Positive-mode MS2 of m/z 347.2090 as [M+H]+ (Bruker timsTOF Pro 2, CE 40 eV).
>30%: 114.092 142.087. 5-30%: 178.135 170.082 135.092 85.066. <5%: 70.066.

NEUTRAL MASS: 346.2005
FORMULA: C18H26N4O3
GROUPS: amide; lactam; alcohol; pyridine; piperazine
SMILES: Cc1ccnc(N2CCN(C(=O)CN3CCCCC(O)C3=O)CC2)c1
